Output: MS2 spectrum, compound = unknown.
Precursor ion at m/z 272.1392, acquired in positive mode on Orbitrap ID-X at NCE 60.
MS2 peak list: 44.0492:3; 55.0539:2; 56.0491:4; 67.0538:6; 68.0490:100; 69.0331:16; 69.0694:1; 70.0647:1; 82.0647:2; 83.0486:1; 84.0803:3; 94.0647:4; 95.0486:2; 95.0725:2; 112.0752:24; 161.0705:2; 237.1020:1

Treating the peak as [M+H]+ leaves a neutral of 272.1392 - 1.0073 = 271.1319 Da.
Of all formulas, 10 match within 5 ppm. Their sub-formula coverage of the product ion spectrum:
C15H17N3O2 -0.6 ppm, 99%
C10H18ClN7 +2.6 ppm, 73%
C10H17F4N3O +4.2 ppm, 95%
C12H18FN3O3 -4.8 ppm, 98%
Selected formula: C15H17N3O2 (error -0.6 ppm, RDBE 9).
Explaining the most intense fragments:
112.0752 C6H10NO+, loss of C9H8N2O
94.0647 C6H8N+, loss of C9H10N2O2
69.0331 C4H5O+, loss of C11H13N3O
68.0490 C4H6N+, loss of C11H12N2O2
67.0538 C5H7+, loss of C10H11N3O2
Formula C15H17N3O2 - structure O=C(CC1CCNC1)Nc1cccc(-c2cnco2)c1.
